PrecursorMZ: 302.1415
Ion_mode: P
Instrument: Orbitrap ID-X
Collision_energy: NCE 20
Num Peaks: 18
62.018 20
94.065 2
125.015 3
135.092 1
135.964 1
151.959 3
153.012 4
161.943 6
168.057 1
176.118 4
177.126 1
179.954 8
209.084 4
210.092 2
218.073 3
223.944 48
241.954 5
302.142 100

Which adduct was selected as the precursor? [M+H]+. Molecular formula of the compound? C17H20ClN3. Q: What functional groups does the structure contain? tertiary amine, benzene ring, pyridine, piperazine, aryl chloride. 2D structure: c1ccc(Cl)cc1CN1CCN(Cc2cccnc2)CC1. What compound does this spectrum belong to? 1-(3-chlorobenzyl)-4-(3-pyridinylmethyl)piperazine.
